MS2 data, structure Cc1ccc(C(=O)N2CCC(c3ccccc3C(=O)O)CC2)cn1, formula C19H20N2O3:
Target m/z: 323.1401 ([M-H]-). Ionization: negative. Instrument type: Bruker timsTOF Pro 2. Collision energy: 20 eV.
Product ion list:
mass/charge	Relative
323.140	82
279.150	100
277.134	33
186.092	17
161.072	4
92.050	6
